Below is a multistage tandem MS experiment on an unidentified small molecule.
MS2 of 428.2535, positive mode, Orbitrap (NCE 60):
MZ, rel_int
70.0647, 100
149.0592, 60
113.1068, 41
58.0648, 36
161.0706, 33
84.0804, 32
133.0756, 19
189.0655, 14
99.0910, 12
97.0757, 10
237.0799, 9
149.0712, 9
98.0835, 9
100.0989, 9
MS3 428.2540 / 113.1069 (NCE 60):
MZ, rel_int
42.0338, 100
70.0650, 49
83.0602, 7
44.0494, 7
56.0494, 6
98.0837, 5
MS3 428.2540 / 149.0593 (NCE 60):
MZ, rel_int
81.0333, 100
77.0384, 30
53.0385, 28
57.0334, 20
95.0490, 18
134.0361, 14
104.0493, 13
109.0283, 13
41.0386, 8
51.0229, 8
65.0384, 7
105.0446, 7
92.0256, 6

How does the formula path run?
C24H34N3O4+, minus C18H21NO4 gives C6H13N2+
C24H34N3O4+, minus C15H25N3O2 gives C9H9O2+
adduct	[M+H]+
formula	C24H33N3O4
smiles	C1(OCC#CCN2CCN(C)CC2)CCN(C(=O)C2Oc3ccccc3OC2C)CC1
